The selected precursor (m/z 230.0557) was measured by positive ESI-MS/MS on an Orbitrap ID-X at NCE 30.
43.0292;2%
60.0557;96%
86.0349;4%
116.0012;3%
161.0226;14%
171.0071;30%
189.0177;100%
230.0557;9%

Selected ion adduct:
[M+H]+
Predicted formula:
C6H8ClN7O
Which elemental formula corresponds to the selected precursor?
C6H9ClN7O+
Enter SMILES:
NC(N)=NC(=O)c1nc(Cl)c(N)nc1N
Compound:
Amiloride
